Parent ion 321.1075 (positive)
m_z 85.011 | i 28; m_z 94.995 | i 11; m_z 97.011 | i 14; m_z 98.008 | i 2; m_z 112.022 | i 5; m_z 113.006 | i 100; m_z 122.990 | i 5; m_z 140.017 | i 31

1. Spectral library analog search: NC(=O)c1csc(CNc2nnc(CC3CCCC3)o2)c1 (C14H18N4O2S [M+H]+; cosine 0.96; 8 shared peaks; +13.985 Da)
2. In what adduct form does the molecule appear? [M+H]+
3. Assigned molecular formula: C16H17FN2O2S
4. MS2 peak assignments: 140.017 C6H6NOS+; 113.006 C5H5OS+; 97.011 C5H5S+; 94.995 C5H3S+; 85.011 C4H5S+
5. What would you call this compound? 5-{[3-(4-fluorophenoxy)pyrrolidin-1-yl]methyl}thiophene-3-carboxamide
6. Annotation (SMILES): NC(=O)c1csc(CN2CCC(Oc3ccc(F)cc3)C2)c1
7. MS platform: Bruker timsTOF Pro 2
8. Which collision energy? 60 eV
9. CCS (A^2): 176.9
